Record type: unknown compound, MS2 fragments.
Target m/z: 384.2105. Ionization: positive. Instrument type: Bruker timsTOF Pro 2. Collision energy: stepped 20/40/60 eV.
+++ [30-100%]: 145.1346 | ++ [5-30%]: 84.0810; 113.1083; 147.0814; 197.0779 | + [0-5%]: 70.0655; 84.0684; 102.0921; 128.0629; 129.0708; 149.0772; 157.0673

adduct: [M+H]+
formula: C19H27F2N3O3
smiles: COCCN1CCN(C(=O)NC2CCCc3cc(OC(F)F)ccc32)CC1
name: N-[6-(difluoromethoxy)-1,2,3,4-tetrahydronaphthalen-1-yl]-4-(2-methoxyethyl)piperazine-1-carboxamide
